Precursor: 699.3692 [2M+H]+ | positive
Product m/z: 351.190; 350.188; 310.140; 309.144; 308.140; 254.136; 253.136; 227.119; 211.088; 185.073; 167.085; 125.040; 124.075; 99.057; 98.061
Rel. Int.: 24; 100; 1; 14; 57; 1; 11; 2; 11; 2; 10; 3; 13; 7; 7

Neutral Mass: 349.1802
Formula: C18H24FN3O3
Fragments: 350.188 C18H25FN3O3+; 211.088 C10H12FN2O2+; 124.075 C7H10NO+; 99.057 C4H7N2O+; 98.061 C5H8NO+
Smiles: Cc1noc(C)c1C(C)NC(=O)NCc1ccc(OC(C)C)c(F)c1
Instrument: Bruker timsTOF Pro 2
Collision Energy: 40 eV
Ccs: 254.1
